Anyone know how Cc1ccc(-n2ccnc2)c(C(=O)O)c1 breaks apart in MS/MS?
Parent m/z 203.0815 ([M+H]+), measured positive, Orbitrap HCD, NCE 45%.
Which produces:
103.0542 / 106 [C8H7+]
105.0698 / 29
117.0573 / 213
130.0652 / 696
132.0809 / 56
142.0527 / 87 [C9H6N2+]
148.0757 / 81
157.0762 / 92 [C10H9N2+]
158.0601 / 999
176.0709 / 45
185.0712 / 661 [C11H9N2O+]
203.0817 / 272 [C11H11N2O2+]
